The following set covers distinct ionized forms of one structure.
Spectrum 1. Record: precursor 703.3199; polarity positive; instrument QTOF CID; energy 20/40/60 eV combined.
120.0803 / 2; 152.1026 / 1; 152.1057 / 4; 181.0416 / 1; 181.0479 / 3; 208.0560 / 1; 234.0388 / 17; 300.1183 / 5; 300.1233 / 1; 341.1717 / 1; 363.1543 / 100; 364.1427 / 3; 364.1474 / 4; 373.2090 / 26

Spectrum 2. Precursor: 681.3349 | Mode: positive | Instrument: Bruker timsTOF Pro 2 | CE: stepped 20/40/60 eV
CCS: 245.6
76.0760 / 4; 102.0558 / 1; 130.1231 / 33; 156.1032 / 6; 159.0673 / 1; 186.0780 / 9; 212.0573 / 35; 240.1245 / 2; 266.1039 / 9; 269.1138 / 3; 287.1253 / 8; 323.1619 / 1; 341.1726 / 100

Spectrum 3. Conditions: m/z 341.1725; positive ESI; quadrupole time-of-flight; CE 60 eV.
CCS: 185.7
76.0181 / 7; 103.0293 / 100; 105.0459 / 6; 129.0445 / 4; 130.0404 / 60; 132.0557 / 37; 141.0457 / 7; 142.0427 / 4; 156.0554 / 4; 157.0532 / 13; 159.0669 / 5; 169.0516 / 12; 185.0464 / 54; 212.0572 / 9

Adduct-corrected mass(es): 340.1653 from 703.3199 as [2M+Na]+; 340.1638 from 681.3349 as [2M+H]+; 340.1652 from 341.1725 as [M+H]+.
1. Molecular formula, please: C17H20N6O2
2. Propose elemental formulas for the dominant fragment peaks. from the [2M+H]+ precursor, 341.1726 C17H21N6O2+; 266.1039 C14H12N5O+; 212.0573 C10H6N5O+; 186.0780 C9H8N5+; 130.1231 C7H16NO+
3. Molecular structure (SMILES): N#Cc1cccnc1-n1cc(NC(=O)N(CCCO)C2CCC2)cn1
